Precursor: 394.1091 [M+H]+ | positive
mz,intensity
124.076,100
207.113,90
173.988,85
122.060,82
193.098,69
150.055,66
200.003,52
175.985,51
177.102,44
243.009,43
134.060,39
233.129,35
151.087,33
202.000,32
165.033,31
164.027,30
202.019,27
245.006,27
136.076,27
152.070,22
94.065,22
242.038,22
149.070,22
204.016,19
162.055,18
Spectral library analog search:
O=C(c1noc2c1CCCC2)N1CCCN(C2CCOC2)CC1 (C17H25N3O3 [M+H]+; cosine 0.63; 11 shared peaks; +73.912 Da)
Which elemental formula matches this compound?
C19H21Cl2N3O2
Parent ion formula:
C19H22Cl2N3O2+
Present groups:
amide; aniline nitrogen; benzene ring; aryl chloride
Which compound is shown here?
3-[4-(3,4-dichlorophenyl)-1,4-diazepane-1-carbonyl]-4,5,6,7-tetrahydro-1,2-benzoxazole
Translate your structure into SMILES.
C1CN(C(=O)c2noc3c2CCCC3)CCN(c2ccc(Cl)c(Cl)c2)C1
Which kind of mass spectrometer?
Bruker timsTOF Pro 2
Energy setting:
40 eV
Collision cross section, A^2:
192.7
